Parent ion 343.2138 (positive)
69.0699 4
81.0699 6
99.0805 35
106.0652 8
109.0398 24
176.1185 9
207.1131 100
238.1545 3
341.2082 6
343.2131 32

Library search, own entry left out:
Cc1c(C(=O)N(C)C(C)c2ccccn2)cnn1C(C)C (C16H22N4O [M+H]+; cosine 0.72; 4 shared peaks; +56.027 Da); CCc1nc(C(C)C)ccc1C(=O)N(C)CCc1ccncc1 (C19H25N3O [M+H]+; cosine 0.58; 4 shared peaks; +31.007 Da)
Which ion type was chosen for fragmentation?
[M+H]+
Uncharged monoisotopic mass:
342.2056
Formula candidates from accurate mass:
C19H26N4O2 (+2.8 ppm), C14H27ClN8 (+5.3 ppm), C14H32FN2O4P (-5.4 ppm), C18H30O6 (+6.7 ppm); 33 CHNOPSFCl formulas within 10 ppm
MolecularFormula:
C19H26N4O2
Calculated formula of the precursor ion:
C19H27N4O2+
Peak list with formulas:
207.1131 C11H15N2O2+, 176.1185 C10H14N3+, 109.0398 C5H5N2O+, 106.0652 C7H8N+, 99.0805 C6H11O+
What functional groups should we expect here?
amide; pyridine; pyrazole
Report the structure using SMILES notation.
C1COCCC1Cn1ncc(C(=O)N(C)C(C)c2ccccn2)c1C
Instrument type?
Bruker timsTOF Pro 2
CE:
20/40/60 eV combined
CCS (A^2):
190.7
